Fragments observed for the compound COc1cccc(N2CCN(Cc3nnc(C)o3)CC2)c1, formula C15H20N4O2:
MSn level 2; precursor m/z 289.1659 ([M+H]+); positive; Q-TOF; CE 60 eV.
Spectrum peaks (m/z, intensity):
strong (>30%): 77.039 [C6H5+] 92.026 [C4H2N3+] 107.050 [C7H7O+] 134.061 [C8H8NO+]
medium (5-30%): 70.066 [C4H8N+] 121.066 [C8H9O+] 130.066 [C9H8N+] 146.061 [C9H8NO+] 162.091 [C10H12NO+] 175.087 [C10H11N2O+] 189.103 [C11H13N2O+] 190.110 [C11H14N2O+]
